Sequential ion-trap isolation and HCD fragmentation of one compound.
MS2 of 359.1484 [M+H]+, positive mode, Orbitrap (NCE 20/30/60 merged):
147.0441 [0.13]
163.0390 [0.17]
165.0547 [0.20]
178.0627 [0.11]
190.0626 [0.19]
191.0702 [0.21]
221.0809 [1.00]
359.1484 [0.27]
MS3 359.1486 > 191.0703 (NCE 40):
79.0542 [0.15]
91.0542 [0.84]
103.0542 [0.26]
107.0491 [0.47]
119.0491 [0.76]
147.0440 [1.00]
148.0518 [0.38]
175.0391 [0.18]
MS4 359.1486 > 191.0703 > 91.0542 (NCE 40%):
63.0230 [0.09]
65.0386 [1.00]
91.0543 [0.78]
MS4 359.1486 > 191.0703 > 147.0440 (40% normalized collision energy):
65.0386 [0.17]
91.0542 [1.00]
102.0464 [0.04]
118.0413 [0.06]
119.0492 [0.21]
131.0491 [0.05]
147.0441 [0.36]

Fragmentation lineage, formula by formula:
C20H23O6+ -(C9H12O3)-> C11H11O3+ -(C4H4O3)-> C7H7+
C20H23O6+ -(C9H12O3)-> C11H11O3+ -(C2H4O)-> C9H7O2+
Which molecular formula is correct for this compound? C20H22O6. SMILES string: COc1ccc(C(=O)C=Cc2cc(OC)c(OC)c(OC)c2)cc1OC. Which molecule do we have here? MD2-IN-1.
